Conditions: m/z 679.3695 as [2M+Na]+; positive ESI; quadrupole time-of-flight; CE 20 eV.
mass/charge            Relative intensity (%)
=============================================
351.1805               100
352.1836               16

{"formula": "C18H24N4O2", "rdbe": "9"}
